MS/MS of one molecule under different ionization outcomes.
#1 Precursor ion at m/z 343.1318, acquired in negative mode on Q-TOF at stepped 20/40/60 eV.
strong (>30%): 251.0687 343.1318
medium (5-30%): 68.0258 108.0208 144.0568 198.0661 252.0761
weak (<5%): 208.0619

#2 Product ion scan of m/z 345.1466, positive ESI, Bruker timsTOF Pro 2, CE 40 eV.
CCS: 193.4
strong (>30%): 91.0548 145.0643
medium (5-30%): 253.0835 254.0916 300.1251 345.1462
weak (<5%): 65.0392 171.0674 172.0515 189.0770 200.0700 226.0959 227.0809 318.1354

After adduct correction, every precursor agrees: 344.1391 from 343.1318 as [M-H]-, 344.1393 from 345.1466 as [M+H]+.
{"formula": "C19H16N6O", "fragments": "from the [M+H]+ precursor, 254.0916 C12H10N6O+, 253.0835 C12H9N6O+, 91.0548 C7H7+", "name": "N-(1-benzyl-1H-pyrazol-3-yl)-4-(4H-1,2,4-triazol-4-yl)benzamide", "smiles": "O=C(Nc1ccn(Cc2ccccc2)n1)c1ccc(-n2cnnc2)cc1"}
